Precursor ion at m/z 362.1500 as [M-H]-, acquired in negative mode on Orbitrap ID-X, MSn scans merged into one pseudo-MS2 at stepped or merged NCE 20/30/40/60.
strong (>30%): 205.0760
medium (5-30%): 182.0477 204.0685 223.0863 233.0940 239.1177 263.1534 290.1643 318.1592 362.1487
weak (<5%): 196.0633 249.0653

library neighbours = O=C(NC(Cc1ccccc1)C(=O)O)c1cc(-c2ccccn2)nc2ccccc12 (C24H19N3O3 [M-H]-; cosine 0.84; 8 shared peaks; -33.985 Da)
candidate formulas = C10H23F2N5O7 (+2.0 ppm), C21H24ClF2N (+2.0 ppm), C21H21N3O3 (-2.8 ppm), C15H26ClN3O5 (+3.2 ppm), C14H26N3O6P (+3.7 ppm); 33 CHNOPSFCl formulas within 5 ppm
formula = C21H21N3O3
precursor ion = C21H20N3O3-
fragments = 318.1592 C20H20N3O-; 223.0863 C14H11N2O-; 205.0760 C14H9N2-
neutral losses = CO2 (carbon dioxide) to 318.1592
class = Organic acids and derivatives > Carboxylic acids and derivatives > Amino acids, peptides, and analogues
smiles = CC(C)CC(NC(=O)c1cc(-c2ccccn2)nc2ccccc12)C(=O)O
